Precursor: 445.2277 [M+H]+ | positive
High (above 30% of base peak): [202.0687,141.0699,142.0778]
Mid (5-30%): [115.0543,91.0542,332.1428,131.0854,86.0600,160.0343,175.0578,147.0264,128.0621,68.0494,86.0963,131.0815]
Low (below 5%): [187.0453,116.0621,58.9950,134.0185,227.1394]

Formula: C23H32N4O3S. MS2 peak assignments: 332.1428 C17H22N3O2S+; 202.0687 C12H12NS+; 91.0542 C7H7+. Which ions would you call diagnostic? 91.0542 = benzyl/tropylium. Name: E3 ligase Ligand 1A. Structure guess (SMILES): Cc1ncsc1-c1ccc(C(C)NC(=O)C2CC(O)CN2C(=O)C(N)C(C)(C)C)cc1. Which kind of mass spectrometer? Orbitrap ID-X, MSn scans merged into one pseudo-MS2. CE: merged NCE 20/30/40/60.
